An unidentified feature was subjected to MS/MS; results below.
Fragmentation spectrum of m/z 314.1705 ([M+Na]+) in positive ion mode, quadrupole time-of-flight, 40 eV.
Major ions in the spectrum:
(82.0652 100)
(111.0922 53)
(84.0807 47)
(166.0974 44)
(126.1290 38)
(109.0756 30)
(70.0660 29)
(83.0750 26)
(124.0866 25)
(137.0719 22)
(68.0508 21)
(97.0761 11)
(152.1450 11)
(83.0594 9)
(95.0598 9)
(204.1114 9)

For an [M+Na]+ ion, the uncharged species has mass 314.1705 - 22.9892 = 291.1813 Da.
For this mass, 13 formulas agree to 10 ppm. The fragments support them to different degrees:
C13H21N7O +1.8 ppm, 100%
C10H22FN7O2 -2.1 ppm, 95%
C11H26N5O2P -3.9 ppm, 95%
C10H25N7OS -9.8 ppm, 95%
Top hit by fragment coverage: C13H21N7O [+1.8 ppm, RDBE 7]
Major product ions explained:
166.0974 C8H12N3O+, loss of C5H9N4Na
137.0719 C7H9N2O+, loss of C6H12N5Na
124.0866 C6H10N3+, loss of C7H11N4NaO
111.0922 C6H11N2+, loss of C7H10N5NaO
109.0756 C6H9N2+, loss of C7H12N5NaO
84.0807 C5H10N+, loss of C8H11N6NaO
83.0750 C5H9N+, loss of C8H12N6NaO
82.0652 C5H8N+, loss of C8H13N6NaO
70.0660 C4H8N+, loss of C9H13N6NaO; pyrrolinium (proline/pyrrolidine immonium)
Fragment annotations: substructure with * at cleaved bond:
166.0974 *CN1CCCC1c1noc(C)n1
137.0719 *CCCC(*)c1noc(C)n1
84.0807 *CN1CCCC1*
83.0750 *CN1CCCC1*
ID: CCCCn1nnnc1CN1CCCC1c1noc(C)n1  FORMULA: C13H21N7O
